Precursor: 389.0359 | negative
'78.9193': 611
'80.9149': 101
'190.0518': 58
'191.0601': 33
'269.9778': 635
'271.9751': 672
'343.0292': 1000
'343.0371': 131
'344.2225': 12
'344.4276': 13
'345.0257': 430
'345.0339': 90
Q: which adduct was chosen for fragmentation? [M+HCOO]-
What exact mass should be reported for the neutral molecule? 344.0372
Based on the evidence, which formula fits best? C13H17BrN2O4
Which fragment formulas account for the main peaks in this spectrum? 343.0292 C13H16BrN2O4-; 269.9778 C10H9BrNO3-; 190.0518 C10H8NO3-; 78.9193 Br-
What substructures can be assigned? amide, alcohol, piperidine, furan, aryl bromide
Name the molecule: 2-[1-(5-bromofuran-3-carbonyl)-3-hydroxypiperidin-3-yl]-N-methylacetamide
Write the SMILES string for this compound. CNC(=O)CC1(O)CCCN(C(=O)c2coc(Br)c2)C1
MS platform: Bruker timsTOF Pro 2
Energy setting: 20 eV
CCS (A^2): 177.8
